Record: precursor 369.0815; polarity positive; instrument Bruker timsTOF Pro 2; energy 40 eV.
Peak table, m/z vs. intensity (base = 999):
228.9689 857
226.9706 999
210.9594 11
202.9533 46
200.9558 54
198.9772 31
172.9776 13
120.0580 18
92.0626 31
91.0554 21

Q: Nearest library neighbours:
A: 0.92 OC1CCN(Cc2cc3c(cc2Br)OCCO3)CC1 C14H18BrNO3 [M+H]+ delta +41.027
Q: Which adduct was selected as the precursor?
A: [M+H]+
Q: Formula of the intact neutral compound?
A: C16H21BrN2O3
Q: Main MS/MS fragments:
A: 226.9706 C9H8BrO2+; 200.9558 C7H6BrO2+; 198.9772 C8H8BrO+; 92.0626 C7H8+
Q: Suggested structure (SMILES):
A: CC(=O)N1CCCN(Cc2cc3c(cc2Br)OCCO3)CC1
